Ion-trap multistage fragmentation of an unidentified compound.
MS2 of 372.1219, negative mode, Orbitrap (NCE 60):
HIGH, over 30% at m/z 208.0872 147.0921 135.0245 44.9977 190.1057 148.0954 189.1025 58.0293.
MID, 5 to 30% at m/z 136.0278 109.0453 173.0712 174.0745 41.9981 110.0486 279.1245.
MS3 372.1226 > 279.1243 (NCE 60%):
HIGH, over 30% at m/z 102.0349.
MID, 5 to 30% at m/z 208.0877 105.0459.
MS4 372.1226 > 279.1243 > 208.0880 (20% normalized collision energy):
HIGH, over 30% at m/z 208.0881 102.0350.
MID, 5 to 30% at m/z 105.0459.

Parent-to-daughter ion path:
C18H19ClN5O2- -(C2H4ClNO)-> C16H15N4O- -(C3H5NO)-> C13H10N3-
Q: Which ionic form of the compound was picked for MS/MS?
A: [M+Cl]-
Q: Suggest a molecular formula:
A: C18H19N5O2
Q: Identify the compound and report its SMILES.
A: CNC(=O)NCCC(=O)Nc1ccc(-n2ncc3ccccc32)cc1
Q: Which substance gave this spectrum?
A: N-[4-(1H-indazol-1-yl)phenyl]-3-[(methylcarbamoyl)amino]propanamide
